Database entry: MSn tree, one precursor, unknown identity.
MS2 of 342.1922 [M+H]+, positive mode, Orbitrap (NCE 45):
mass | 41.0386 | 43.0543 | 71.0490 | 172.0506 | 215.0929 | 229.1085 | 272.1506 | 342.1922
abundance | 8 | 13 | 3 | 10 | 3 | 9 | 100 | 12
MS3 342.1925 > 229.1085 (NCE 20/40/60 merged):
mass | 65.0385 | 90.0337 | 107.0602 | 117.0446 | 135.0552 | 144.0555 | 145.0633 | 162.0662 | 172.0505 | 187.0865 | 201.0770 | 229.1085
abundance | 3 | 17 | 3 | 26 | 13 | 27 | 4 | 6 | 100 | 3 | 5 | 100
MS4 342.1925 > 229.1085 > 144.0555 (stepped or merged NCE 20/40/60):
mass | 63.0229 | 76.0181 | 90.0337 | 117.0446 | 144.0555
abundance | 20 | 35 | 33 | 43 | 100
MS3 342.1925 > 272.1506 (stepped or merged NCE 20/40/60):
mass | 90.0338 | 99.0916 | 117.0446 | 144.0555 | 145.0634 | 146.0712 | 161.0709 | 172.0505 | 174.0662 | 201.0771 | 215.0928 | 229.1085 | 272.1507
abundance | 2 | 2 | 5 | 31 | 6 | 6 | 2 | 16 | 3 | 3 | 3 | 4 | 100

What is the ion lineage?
C18H24N5O2+ -(C6H11NO)-> C12H13N4O+ -(C4H7NO)-> C8H6N3+
C18H24N5O2+ -(C4H6O)-> C14H18N5O+
Composition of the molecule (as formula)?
C18H23N5O2
Structure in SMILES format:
CC(C)C(=O)N1CCCN(C(=O)c2ccnc(-n3ccnc3)c2)CC1
